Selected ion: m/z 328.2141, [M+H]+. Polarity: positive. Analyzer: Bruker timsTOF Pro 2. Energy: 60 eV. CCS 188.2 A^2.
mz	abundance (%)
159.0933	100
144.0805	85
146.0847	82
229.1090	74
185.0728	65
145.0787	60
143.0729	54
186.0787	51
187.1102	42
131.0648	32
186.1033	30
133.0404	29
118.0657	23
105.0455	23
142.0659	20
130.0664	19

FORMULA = C18H25N5O
GROUPS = urea; pyridine; pyrazole
SMILES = N(C(=O)NCc1ccc(-n2nc(C)cc2C)nc1)C(CC)CC=C
